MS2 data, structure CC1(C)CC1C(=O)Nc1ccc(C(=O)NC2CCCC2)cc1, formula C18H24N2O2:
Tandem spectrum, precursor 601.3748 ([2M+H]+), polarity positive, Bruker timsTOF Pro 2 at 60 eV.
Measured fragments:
<pre>
301.191 <100> "C18H25N2O2+"
233.129 <95> "C13H17N2O2+"
216.102 <21> "C13H14NO2+"
120.045 <17> "C7H6NO+"
190.123 <16> "C12H16NO+"
137.072 <12> "C7H9N2O+"
97.066 <4> "C6H9O+"
94.066 <3> "C6H8N+"
</pre>
